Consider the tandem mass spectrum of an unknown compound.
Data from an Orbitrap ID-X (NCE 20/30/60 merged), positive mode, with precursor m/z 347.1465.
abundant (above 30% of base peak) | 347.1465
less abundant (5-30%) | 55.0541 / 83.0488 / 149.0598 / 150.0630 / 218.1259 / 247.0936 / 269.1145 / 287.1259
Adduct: [M+Na]+
Fragments: 287.1259 C15H20NaO4+, 247.0936 C12H16NaO4+, 149.0598 C9H9O2+, 83.0488 C5H7O+, 55.0541 C4H7+
Formula: C17H24O6
Rdbe: 6
Class: Prenol lipids / Monoterpenoids
Np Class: Terpenoids > Sesquiterpenoids > Germacrane sesquiterpenoids
Smiles: CC=C(C)C(=O)OC1C=C(CO)C(=O)C(OC(C)=O)C1C(C)C
